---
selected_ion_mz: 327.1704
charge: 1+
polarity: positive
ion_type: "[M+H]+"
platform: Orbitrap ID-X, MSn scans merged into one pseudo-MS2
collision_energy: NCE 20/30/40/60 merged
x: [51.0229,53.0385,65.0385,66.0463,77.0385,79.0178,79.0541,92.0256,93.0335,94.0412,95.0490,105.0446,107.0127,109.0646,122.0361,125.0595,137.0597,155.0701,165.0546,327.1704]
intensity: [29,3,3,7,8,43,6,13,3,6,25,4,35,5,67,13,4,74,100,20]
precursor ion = C19H23N2O3+
fragments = 165.0546 C9H9O3+; 122.0361 C7H6O2+; 95.0490 C6H7O+; 79.0178 C5H3O+; 51.0229 C4H3+
formula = C19H22N2O3
groups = amide; methoxy; aniline nitrogen; benzene ring; pyrrolidine
smiles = COc1cc(OC)cc(C(=O)N2CCC(Nc3ccccc3)C2)c1
